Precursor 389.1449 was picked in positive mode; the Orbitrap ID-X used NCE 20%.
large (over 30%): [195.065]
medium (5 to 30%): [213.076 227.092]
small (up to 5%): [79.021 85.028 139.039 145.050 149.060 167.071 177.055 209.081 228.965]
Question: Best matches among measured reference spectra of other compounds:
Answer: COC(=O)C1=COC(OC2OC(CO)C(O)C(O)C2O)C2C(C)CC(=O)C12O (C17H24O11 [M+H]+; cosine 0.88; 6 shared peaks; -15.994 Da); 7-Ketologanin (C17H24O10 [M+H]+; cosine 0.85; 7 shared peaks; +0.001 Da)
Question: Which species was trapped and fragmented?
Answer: [M+H]+
Question: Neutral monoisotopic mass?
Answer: 388.1369
Question: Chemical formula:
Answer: C17H24O10
Question: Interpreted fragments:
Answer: 227.092 C11H15O5+; 213.076 C10H13O5+; 195.065 C10H11O4+; 177.055 C10H9O3+
Question: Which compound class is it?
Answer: Prenol lipids / Terpene glycosides
Question: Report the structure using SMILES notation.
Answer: COC(=O)C1=COC(OC2OC(CO)C(O)C(O)C2O)C2C(C)CC(=O)C12
Question: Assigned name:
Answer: Verbenalin
Question: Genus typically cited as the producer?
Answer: Verbena
